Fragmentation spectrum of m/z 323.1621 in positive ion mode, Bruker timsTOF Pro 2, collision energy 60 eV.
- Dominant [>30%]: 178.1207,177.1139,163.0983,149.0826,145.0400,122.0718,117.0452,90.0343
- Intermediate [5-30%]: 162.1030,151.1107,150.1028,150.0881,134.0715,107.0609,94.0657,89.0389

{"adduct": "[M+H]+", "formula": "C17H18N6O", "precursor_ion": "C17H19N6O+", "smiles": "N1(C(=O)c2n[nH]c3ccccc23)CCc2nnc(NCC)cc2C1", "name": "N-ethyl-6-(1H-indazole-3-carbonyl)-5H,6H,7H,8H-pyrido[4,3-c]pyridazin-3-amine"}
